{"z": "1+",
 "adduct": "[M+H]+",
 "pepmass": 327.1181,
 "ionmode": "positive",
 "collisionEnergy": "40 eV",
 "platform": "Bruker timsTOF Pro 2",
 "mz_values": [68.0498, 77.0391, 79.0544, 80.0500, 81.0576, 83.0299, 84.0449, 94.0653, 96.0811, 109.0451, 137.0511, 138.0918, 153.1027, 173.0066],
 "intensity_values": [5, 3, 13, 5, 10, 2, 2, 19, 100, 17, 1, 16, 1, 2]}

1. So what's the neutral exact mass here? 326.1100
2. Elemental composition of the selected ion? C15H20FN2O3S+
3. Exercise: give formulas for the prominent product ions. 138.0918 C8H12NO+, 109.0451 C7H6F+, 96.0811 C6H10N+, 94.0653 C6H8N+, 81.0576 C5H7N+
4. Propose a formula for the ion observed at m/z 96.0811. C6H10N+
5. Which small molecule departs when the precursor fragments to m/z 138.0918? C7H8FNO2S
6. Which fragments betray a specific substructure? 109.0451 = fluorobenzyl; 77.0391 = phenyl
7. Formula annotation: C15H19FN2O3S
8. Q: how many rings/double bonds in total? 7
9. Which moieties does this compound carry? sulfonamide, benzene ring, aryl fluoride
10. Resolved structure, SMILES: Cc1cc(S(=O)(=O)NCc2ncc(C(C)(C)C)o2)ccc1F
11. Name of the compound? N-[(5-tert-butyl-1,3-oxazol-2-yl)methyl]-4-fluoro-3-methylbenzene-1-sulfonamide
